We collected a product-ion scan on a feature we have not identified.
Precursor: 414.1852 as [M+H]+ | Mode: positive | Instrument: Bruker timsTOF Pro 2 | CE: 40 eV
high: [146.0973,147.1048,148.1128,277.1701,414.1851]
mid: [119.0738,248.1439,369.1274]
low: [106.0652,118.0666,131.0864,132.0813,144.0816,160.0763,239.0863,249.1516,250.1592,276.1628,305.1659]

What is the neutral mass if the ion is [M+H]+? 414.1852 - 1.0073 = 413.1779 Da.
Tolerance 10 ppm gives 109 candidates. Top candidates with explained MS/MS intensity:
C15H27N9OS2 -0.2 ppm, 100%
C22H27N3O3S +1.5 ppm, 99%
C14H23N9O6 +1.9 ppm, 100%
No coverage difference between C22H27N3O3S and C14H23N9O6 was observed; formula = C22H27N3O3S (+1.5 ppm, RDBE 11).
Interpretation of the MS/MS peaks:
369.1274 C20H21N2O3S+, loss of dimethylamine or ethylamine (C2H7N)
305.1659 C20H21N2O+, loss of C2H7NO2S
277.1701 C19H21N2+, loss of C3H7NO3S
148.1128 C10H14N+, loss of C12H14N2O3S
147.1048 C10H13N+, loss of C12H15N2O3S
146.0973 C10H12N+, loss of C12H16N2O3S
119.0738 C8H9N+, loss of C14H19N2O3S
Pieces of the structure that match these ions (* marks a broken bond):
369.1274 *S(=O)(=O)c1cccc2c1CCN(C(=O)C1(c3cccnc3)CCCC1)C2
305.1659 *c1cccc2c1CCN(C(=O)C1(c3cccnc3)CCCC1)C2
148.1128 *C1(c2cccnc2)CCCC1
147.1048 *C1(c2cccnc2)CCCC1
Conclusion: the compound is CN(C)S(=O)(=O)c1cccc2c1CCN(C(=O)C1(c3cccnc3)CCCC1)C2, formula C22H27N3O3S.
